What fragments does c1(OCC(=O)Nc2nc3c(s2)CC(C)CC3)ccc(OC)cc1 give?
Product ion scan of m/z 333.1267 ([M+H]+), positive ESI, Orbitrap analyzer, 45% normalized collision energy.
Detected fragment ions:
109.064 30
126.024 164
137.059 64
154.068 24
167.076 92
168.071 999
169.079 608
181.079 367
190.043 20
195.058 163
210.082 27
